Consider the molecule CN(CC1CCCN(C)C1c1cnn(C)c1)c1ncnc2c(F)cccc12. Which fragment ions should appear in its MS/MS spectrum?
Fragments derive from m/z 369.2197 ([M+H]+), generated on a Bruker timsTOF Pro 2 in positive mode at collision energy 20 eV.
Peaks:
BEGIN PEAKS
135.092; 5
149.052; 4
149.108; 2
178.079; 11
178.135; 13
190.079; 61
192.150; 65
311.168; 6
338.178; 9
369.221; 100
END PEAKS
CCS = 187.5
